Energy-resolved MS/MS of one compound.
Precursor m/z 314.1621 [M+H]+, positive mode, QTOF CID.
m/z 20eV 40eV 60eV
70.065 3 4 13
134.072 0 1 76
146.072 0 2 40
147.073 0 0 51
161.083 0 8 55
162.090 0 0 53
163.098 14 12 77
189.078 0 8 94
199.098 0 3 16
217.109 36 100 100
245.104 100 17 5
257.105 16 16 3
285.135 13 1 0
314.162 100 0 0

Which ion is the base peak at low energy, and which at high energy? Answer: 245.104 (C12H13N4O2+) and 217.109 (C11H13N4O+), respectively.
MolecularFormula: C16H19N5O2. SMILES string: Cc1nn(C)c2ncc(NC(=O)C3CC(=O)N(C4CC4)C3)cc12.
